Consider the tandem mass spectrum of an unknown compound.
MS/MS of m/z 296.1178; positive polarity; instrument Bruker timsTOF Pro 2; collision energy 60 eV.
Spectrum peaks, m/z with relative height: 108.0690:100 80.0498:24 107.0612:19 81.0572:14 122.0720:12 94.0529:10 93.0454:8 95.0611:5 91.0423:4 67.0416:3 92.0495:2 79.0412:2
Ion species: [M+H]+. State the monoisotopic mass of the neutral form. 295.1103. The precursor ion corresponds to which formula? C12H18N5O2S+. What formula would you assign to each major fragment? 122.0720 C6H8N3+; 108.0690 C6H8N2+; 107.0612 C6H7N2+; 94.0529 C5H6N2+; 80.0498 C5H6N+. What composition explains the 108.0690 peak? C6H8N2+. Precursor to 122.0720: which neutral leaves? C6H10N2O2S. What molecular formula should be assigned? C12H17N5O2S. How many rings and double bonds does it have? 7. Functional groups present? aniline nitrogen; sulfonamide; pyridine; pyrazole. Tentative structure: CCn1cc(S(=O)(=O)Nc2cccnc2N(C)C)cn1.
